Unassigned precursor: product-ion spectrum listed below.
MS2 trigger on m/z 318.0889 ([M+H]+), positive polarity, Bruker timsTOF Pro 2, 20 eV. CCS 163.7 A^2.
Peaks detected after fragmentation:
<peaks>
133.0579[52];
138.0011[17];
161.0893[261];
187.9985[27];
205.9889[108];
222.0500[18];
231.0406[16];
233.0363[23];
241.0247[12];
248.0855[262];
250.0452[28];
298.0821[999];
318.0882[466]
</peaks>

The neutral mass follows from [M+H]+ as 318.0889 - 1.0073 = 317.0816 Da.
Of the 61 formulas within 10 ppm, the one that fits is C13H14F3N3OS (+2.1 ppm, RDBE 7).
The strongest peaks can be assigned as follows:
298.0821 C13H14F2N3OS+, loss of hydrogen fluoride (FH)
248.0855 C12H14N3OS+, loss of CHF3
205.9889 C7H3F3NOS+, loss of C6H12N2
Explained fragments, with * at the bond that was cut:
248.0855 *Sc1ncccc1C(=O)N(CC)CC(C)C#N
205.9889 *C(=O)c1cccnc1SC(F)(F)F
The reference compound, CCN(CC(C)C#N)C(=O)c1cccnc1SC(F)(F)F, has the formula C13H14F3N3OS.
